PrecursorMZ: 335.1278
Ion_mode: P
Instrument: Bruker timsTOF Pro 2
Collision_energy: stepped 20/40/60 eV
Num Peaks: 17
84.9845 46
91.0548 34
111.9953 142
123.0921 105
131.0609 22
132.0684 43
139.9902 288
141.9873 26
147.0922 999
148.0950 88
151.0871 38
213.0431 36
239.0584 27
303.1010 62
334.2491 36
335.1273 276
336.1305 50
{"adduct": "[M+H]+", "neutral_mass": "334.1197", "formula": "C16H19ClN4O2", "precursor_ion": "C16H20ClN4O2+", "fragments": "147.0922 C9H11N2+, 139.9902 C6H3ClNO+, 111.9953 C5H3ClN+", "groups": "amide, methoxy, pyridine, pyrrolidine, imidazole, aryl chloride", "smiles": "COC1CC(c2nc(C)c(C)[nH]2)N(C(=O)c2ccncc2Cl)C1", "name": "3-chloro-4-[(2S,4R)-2-(4,5-dimethyl-1H-imidazol-2-yl)-4-methoxypyrrolidine-1-carbonyl]pyridine"}
